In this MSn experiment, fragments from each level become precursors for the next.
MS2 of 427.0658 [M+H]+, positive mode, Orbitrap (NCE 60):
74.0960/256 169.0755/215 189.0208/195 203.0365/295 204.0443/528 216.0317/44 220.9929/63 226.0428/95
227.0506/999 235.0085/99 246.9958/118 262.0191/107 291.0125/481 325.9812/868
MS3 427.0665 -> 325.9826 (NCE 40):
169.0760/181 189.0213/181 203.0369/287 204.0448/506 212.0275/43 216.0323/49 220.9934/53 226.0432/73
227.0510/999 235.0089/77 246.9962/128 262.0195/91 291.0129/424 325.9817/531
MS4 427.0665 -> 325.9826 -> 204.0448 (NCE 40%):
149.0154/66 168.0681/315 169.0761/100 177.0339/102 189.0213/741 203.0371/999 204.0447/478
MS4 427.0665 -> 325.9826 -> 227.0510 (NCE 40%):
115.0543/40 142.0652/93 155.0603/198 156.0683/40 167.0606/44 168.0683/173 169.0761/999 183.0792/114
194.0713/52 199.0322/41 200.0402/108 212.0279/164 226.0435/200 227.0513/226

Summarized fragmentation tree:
C17H20ClN4O3S2+ -(C5H11NO)-> C12H9ClN3O2S2+ -(ClO2S)-> C12H9N3S+
State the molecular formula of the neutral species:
C17H19ClN4O3S2
Q: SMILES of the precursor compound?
CCN(CC)C(=O)CSc1ncc2c(n1)-c1cc(Cl)ccc1N(C)S2(=O)=O
